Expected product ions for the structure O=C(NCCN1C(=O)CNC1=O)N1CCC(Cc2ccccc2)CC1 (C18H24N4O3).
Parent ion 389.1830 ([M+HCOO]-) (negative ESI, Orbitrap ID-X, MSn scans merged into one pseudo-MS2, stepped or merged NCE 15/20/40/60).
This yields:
mz:
41.9982,44.9977,99.0196,168.0411,343.1770
rel_int:
26,4,36,61,100
ann:
CNO-,-,C3H3N2O2-,C6H6N3O3-,C18H23N4O3-
